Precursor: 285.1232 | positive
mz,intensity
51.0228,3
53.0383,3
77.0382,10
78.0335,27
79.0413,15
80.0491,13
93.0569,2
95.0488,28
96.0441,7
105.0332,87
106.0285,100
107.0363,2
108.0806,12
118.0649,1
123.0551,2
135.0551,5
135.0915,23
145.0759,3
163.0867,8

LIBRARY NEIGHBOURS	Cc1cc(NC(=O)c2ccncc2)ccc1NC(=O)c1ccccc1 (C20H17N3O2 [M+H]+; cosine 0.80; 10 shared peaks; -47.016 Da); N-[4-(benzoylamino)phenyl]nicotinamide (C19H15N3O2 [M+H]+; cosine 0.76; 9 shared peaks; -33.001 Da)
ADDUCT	[M+H]+
FORMULA	C16H16N2O3
DIAGNOSTIC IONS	105.0332 = benzoyl, 77.0382 = phenyl
SMILES	O=C(NCCCOC(=O)c1ccccc1)c1ccncc1
INSTRUMENT	Orbitrap ID-X
COLLISION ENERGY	NCE 60%
